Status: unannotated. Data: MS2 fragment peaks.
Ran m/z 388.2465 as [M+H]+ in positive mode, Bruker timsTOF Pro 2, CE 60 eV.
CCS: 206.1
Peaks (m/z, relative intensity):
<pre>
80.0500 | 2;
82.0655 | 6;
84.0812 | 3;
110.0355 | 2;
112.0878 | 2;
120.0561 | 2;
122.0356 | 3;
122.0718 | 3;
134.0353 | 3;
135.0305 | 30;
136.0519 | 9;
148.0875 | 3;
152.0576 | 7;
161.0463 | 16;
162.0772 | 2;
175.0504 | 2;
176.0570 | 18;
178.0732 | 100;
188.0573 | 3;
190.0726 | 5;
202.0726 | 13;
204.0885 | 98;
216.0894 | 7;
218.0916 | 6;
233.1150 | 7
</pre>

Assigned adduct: [M+H]+. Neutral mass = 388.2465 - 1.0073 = 387.2392 Da.
10 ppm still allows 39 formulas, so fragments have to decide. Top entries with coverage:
C19H29N7O2 +2.5 ppm, 100%
C19H37N3OS2 +3.7 ppm, 93%
C12H34FN9S2 +7.6 ppm, 87%
C17H28F3N7 +8.8 ppm, 93%
C21H38FNS2 -9.7 ppm, 88%
C19H29N7O2 is favoured by the fragmentation data (+2.5 ppm; RDBE 9).
My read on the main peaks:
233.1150 C10H13N6O+, loss of C9H17NO
216.0894 C10H10N5O+, loss of C9H20N2O
204.0885 C9H10N5O+, loss of C10H20N2O
202.0726 C9H8N5O+, loss of C10H22N2O
178.0732 C7H8N5O+, loss of C12H22N2O
176.0570 C7H6N5O+, loss of C12H24N2O
161.0463 C7H5N4O+, loss of C12H25N3O
135.0305 C5H3N4O+, loss of C14H27N3O
82.0655 C5H8N+, loss of C14H22N6O2
Observed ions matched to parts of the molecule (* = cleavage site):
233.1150 *CN1CCN(c2nc3c(cnn3*)c(=O)[nH]2)CC1
204.0885 *N(*)c1nc2c(cnn2C(C)(C)C)c(=O)[nH]1
202.0726 *N(*)c1nc2c(cnn2C(C)(C)C)c(=O)[nH]1
135.0305 *c1nc2c(cnn2*)c(=O)[nH]1
Structure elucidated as CC(C)(C)n1ncc2c(=O)[nH]c(N3CCN(CC(=O)N4CCCC4)CC3)nc21; its formula is C19H29N7O2.
